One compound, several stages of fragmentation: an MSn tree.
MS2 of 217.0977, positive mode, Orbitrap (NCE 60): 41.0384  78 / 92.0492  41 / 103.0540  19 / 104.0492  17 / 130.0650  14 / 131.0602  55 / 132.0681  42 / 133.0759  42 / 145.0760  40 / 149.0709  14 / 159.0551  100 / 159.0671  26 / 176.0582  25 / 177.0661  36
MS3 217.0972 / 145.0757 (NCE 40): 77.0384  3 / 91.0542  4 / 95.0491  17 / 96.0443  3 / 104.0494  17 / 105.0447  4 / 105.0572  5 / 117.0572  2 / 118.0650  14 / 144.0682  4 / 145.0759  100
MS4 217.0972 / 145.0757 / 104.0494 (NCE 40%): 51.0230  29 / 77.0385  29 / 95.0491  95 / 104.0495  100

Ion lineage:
C12H13N2O2+, minus C3H4O2 gives C9H9N2+, minus C2H3N gives C7H6N+
ADDUCT: [M+H]+
FORMULA: C12H12N2O2
SMILES: Cc1nc2cc(C(=O)O)ccc2n1C1CC1
